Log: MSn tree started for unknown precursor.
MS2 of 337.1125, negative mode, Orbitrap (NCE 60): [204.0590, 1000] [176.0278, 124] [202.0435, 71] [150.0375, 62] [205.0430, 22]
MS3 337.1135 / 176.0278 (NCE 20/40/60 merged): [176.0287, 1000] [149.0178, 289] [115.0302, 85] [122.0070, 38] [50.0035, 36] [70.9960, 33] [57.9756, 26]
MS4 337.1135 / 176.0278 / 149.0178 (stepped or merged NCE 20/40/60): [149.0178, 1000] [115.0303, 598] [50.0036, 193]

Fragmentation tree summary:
C18H17N4OS-, minus C10H11NO gives C8H6N3S-, minus CHN gives C7H5N2S-
adduct: [M-H]-
formula: C18H18N4OS
smiles: c1(NNC(=O)c2ccccc2C)ncnc2sc3c(c12)CCCC3
